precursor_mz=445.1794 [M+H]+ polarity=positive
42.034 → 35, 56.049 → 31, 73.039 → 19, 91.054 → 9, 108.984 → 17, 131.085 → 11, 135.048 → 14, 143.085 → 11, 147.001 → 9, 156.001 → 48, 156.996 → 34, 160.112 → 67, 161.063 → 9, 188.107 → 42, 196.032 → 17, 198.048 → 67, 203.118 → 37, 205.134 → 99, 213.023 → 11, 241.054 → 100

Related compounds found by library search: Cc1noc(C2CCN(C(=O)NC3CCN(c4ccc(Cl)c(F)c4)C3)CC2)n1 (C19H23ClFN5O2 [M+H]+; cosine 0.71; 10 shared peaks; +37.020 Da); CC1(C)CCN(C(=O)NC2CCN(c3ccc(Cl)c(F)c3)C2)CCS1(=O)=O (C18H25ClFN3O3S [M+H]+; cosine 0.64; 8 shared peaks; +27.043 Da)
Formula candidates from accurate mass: C22H34FO2PS2 (-0.1 ppm), C18H31F3N2O3S2 (-1.6 ppm), C23H26ClFN4O2 (-1.6 ppm), C16H25F5N6OS (-2.1 ppm); 104 CHNOPSFCl formulas within 5 ppm
Formula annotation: C23H26ClFN4O2
Write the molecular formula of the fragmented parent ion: C23H27ClFN4O2+
Which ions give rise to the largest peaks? 241.054 C11H11ClFN2O+; 205.134 C12H17N2O+; 203.118 C12H15N2O+; 198.048 C10H10ClFN+; 188.107 C12H14NO+; 160.112 C11H14N+; 156.001 C7H4ClFN+; 42.034 C2H4N+
Calculate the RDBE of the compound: 12
Inferred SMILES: NC(=O)C1(c2ccccc2)CCN(C(=O)NC2CCN(c3ccc(Cl)c(F)c3)C2)CC1
Which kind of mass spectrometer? Orbitrap ID-X, MSn scans merged into one pseudo-MS2
Collision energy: stepped or merged NCE 20/30/40/60
